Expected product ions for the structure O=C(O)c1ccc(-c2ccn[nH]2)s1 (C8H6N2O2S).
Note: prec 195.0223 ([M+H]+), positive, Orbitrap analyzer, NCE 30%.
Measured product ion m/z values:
80.0495: 22; 97.0107: 13; 110.0060: 3; 118.0527: 16; 124.0216: 61; 151.0327: 100 C7H7N2S+; 177.0121: 26 C8H5N2OS+; 195.0226: 20 C8H7N2O2S+
